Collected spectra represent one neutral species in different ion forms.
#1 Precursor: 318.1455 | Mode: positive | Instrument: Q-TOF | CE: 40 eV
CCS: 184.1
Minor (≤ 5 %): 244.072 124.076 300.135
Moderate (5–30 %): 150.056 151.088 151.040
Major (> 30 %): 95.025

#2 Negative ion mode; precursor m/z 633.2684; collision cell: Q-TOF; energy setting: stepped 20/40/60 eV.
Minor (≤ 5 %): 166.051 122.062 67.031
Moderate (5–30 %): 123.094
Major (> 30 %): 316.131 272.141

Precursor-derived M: 317.1382 from 318.1455 as [M+H]+; 317.1378 from 633.2684 as [2M-H]-.
Formula: C16H19N3O4
Fragments: from the [M+H]+ precursor, 151.088 C8H11N2O+; 151.040 C8H7O3+; 150.056 C8H8NO2+; 95.025 C4H3N2O+
Smiles: OC(=O)c1ccc(NC(=O)c2cnn(C(C)(C)C)c2)cc1OC
